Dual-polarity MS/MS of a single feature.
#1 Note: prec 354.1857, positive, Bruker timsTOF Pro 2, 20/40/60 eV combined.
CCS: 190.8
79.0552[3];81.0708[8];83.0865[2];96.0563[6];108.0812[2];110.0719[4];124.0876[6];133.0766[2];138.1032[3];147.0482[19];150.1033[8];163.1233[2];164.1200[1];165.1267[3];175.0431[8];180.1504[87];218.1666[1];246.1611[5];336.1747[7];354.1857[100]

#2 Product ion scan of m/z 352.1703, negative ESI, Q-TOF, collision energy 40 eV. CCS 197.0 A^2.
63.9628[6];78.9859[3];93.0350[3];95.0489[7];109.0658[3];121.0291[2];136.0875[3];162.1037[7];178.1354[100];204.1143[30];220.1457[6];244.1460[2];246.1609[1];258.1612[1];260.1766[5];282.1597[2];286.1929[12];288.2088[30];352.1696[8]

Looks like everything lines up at 353.1784 from 354.1857 as [M+H]+; 353.1776 from 352.1703 as [M-H]- neutral.
Formula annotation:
C17H27N3O3S
Assign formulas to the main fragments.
from the [M-H]- precursor, 288.2088 C17H26N3O-, 286.1929 C17H24N3O-, 204.1143 C11H14N3O-, 178.1354 C10H16N3-, 162.1037 C9H12N3-
Structure, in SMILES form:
CC1(C)C(c2cc(NC(=O)CC3CCCS(=O)(=O)C3)[nH]n2)C1(C)C
